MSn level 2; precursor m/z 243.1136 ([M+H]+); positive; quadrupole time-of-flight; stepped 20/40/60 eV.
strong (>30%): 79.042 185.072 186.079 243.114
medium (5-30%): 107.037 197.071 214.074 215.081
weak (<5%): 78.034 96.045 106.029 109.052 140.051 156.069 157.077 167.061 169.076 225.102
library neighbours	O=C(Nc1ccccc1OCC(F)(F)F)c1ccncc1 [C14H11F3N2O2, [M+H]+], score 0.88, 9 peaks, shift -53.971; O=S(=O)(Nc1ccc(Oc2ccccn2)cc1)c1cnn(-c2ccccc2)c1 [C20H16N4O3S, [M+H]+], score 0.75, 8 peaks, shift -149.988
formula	C14H14N2O2
fragments	186.079 C11H10N2O+; 185.072 C11H9N2O+; 79.042 C5H5N+
groups	amide; benzene ring; pyridine
smiles	CCOc1ccccc1NC(=O)c1ccncc1
